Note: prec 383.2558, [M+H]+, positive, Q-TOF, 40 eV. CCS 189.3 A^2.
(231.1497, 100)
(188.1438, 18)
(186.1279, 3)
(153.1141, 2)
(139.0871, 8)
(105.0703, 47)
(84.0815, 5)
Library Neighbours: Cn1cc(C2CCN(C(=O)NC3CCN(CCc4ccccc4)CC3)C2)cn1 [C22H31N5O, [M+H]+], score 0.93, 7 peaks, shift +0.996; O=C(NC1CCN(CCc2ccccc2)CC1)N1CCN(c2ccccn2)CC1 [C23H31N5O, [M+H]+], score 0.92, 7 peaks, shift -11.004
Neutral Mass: 382.2481
Formula: C21H30N6O
Precursor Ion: C21H31N6O+
Fragments: 231.1497 C14H19N2O+; 188.1438 C13H18N+; 105.0703 C8H9+
Smiles: C1CC(NC(=O)N2CCCC(n3cncn3)C2)CCN1CCc1ccccc1
